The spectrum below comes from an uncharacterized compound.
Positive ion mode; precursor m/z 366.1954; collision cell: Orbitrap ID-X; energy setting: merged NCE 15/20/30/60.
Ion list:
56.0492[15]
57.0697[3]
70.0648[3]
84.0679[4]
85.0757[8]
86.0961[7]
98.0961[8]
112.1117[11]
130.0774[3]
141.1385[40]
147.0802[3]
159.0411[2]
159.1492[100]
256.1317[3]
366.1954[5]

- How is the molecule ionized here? [M+H]+
- State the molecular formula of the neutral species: C19H28ClN3O2
- Tentative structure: CC(C)(O)CN1CCN(C(=O)NC2CC(c3ccc(Cl)cc3)C2)CC1
